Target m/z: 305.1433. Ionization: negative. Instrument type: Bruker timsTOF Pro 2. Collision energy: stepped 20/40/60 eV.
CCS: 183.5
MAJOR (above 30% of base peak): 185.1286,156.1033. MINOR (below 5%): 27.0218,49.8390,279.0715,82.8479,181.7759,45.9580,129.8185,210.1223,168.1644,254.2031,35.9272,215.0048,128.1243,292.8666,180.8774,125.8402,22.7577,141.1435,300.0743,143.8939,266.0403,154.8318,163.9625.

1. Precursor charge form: [M-H]-
2. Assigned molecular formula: C12H20F2N4O3
3. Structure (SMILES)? CCC(CC)C(O)CNC(=O)NCc1nc(C(F)F)no1
4. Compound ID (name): 1-{[3-(difluoromethyl)-1,2,4-oxadiazol-5-yl]methyl}-3-(3-ethyl-2-hydroxypentyl)urea
